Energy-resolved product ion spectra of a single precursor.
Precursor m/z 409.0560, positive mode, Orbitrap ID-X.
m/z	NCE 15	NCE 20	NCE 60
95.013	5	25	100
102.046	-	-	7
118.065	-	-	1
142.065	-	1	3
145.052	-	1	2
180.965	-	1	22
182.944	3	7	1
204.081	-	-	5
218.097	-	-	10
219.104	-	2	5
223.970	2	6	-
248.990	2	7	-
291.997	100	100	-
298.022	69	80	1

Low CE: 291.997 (C13H11BrNO2+) most intense. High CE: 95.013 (C5H3O2+) most intense.
- How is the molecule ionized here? [M+H]+
- Give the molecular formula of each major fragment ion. 298.022 C16H13BrN+; 291.997 C13H11BrNO2+; 180.965 C8H6Br+; 95.013 C5H3O2+
- Neutral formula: C21H17BrN2O2
- Compound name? N-[2-(4-bromophenyl)-2-(1H-indol-3-yl)ethyl]furan-2-carboxamide
- Which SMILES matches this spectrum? O=C(NCC(c1ccc(Br)cc1)c1c[nH]c2ccccc12)c1ccco1
